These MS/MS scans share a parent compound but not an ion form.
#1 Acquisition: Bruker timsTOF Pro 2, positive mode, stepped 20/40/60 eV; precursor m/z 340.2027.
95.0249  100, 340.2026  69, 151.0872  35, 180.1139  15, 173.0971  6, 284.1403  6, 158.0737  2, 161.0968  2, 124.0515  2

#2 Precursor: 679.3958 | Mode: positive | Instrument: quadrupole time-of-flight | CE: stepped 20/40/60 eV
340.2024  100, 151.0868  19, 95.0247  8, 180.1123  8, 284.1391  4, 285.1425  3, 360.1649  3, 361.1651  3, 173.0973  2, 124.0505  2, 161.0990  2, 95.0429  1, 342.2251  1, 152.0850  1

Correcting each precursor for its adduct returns 339.1954 from 340.2027 as [M+H]+, 339.1943 from 679.3958 as [2M+H]+.
Question: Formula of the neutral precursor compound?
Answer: C20H25N3O2
Question: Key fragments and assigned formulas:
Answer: from the [2M+H]+ precursor, 340.2024 C20H26N3O2+, 284.1391 C16H18N3O2+, 180.1123 C9H14N3O+, 151.0868 C8H11N2O+, 95.0247 C4H3N2O+
Question: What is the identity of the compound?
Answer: 1-(1-tert-butyl-1H-pyrazole-4-carbonyl)-4-(4-methoxyphenyl)-1,2,3,6-tetrahydropyridine
Question: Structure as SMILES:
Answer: COc1ccc(C2=CCN(C(=O)c3cnn(C(C)(C)C)c3)CC2)cc1
